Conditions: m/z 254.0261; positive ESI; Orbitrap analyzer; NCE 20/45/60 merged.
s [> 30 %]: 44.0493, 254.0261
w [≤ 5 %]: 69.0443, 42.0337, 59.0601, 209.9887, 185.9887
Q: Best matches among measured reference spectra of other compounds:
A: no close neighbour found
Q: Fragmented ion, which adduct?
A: [M+H]+
Q: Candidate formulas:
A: C9H8ClN5S (-0.3 ppm), C7H10ClFN3O2P (+2.0 ppm), C14H7NO2S (-3.7 ppm); 12 CHNOPSFCl formulas within 5 ppm
Q: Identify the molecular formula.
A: C9H8ClN5S
Q: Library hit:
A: tizanidine
Q: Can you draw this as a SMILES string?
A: Clc1ccc2nsnc2c1NC1=NCCN1
